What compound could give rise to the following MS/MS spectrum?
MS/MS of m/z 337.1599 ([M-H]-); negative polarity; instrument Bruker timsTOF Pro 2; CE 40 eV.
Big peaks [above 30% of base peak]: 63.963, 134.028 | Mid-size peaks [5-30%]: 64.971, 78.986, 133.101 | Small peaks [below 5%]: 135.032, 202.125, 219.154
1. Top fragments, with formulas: 134.028 C4H8NO2S-; 133.101 C10H13-; 63.963 O2S-
2. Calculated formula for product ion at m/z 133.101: C10H13-
3. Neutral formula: C17H26N2O3S
4. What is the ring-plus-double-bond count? 6
5. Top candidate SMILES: CC(NC(=O)N1CCS(=O)(=O)CC1)c1ccc(C(C)(C)C)cc1
